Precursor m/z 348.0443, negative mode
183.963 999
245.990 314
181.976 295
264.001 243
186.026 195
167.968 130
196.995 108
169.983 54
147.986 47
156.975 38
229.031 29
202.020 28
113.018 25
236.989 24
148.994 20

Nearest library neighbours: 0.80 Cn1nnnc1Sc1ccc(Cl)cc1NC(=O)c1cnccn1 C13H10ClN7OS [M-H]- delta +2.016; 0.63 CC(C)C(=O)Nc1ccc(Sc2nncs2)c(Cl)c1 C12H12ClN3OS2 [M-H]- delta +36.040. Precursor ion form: [M-H]-. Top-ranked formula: C13H12ClN7OS. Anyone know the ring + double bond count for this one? 11. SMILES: n1nnn(C)c1Sc1ccc(Cl)cc1NC(=O)c1ccnn1C. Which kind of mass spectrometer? Bruker timsTOF Pro 2. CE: 40 eV. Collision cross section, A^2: 175.8.
